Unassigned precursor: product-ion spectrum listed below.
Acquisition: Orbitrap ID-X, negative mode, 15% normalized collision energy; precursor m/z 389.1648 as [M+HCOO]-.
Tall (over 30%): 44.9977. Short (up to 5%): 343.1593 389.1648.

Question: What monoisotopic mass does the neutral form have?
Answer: 344.1671
Question: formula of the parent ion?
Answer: C19H25N4O3S-
Question: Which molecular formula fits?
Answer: C18H24N4OS
Question: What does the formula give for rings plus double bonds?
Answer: 9
Question: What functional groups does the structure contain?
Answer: amide, pyrrolidine, thiophene, pyrimidine
Question: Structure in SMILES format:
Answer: CC(C)(C)NC(=O)C1CCN(c2ncnc3sc4c(c23)CCC4)C1
